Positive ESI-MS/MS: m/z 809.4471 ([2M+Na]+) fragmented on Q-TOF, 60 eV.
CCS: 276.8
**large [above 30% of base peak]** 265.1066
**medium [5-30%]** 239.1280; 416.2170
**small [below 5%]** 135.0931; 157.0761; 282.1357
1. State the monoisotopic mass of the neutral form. 393.2277
2. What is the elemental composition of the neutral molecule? C21H27N7O
3. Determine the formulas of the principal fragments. 416.2170 C21H27N7NaO+, 265.1066 C13H14N4NaO+, 135.0931 C8H11N2+
4. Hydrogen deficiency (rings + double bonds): 12
5. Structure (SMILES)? c12cn(C)nc1CCCC2NC(=O)Nc1cc(C(C)(C)C)nn1-c1ccccn1
6. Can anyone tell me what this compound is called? 1-[3-tert-butyl-1-(pyridin-2-yl)-1H-pyrazol-5-yl]-3-(2-methyl-4,5,6,7-tetrahydro-2H-indazol-4-yl)urea
